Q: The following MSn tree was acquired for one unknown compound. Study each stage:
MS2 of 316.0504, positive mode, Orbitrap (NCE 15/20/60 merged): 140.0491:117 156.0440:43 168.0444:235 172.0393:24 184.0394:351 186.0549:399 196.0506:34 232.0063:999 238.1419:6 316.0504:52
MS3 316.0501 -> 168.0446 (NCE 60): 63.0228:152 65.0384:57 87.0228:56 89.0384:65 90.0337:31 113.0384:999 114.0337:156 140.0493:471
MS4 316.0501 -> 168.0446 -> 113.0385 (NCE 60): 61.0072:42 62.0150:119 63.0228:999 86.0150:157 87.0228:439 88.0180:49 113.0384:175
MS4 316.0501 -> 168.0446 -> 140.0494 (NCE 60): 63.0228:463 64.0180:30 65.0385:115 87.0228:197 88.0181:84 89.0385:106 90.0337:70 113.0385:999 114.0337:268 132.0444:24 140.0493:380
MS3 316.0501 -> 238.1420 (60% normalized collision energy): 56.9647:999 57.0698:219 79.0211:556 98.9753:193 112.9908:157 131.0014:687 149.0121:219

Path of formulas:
C13H10N5O3S+ -(C2H4N4O2S)-> C11H6NO+ -(C2HNO)-> C9H5+
C13H10N5O3S+ -(C2H4N4O2S)-> C11H6NO+ -(CO)-> C10H6N+
- Adduct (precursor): [M+H]+
- Elemental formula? C13H9N5O3S
- What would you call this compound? 2-oxo-N-(1H-1,2,4-triazol-5-yl)-1,2-dihydrobenzo[cd]indole-6-sulfonamide
- Top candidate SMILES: O=C1Nc2ccc(S(=O)(=O)Nc3ncn[nH]3)c3cccc1c23
